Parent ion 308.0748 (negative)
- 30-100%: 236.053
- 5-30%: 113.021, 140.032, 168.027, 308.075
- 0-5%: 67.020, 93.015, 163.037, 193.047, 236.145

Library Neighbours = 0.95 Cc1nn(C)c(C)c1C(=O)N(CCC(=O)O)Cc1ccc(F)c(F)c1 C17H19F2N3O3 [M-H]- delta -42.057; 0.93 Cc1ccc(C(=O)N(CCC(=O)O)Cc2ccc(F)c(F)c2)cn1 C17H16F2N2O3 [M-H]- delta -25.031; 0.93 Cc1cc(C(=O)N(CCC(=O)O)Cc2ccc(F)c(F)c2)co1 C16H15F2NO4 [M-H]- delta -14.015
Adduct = [M-H]-
Formula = C15H13F2NO4
Fragments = 236.053 C12H8F2NO2-, 168.027 C8H4F2NO-, 140.032 C7H4F2N-
Smiles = O=C(O)CCN(Cc1ccc(F)c(F)c1)C(=O)c1ccoc1
Name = 3-{N-[(3,4-difluorophenyl)methyl]-1-(furan-3-yl)formamido}propanoic acid
Instrument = Bruker timsTOF Pro 2
Collision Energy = stepped 20/40/60 eV
Ccs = 169.8
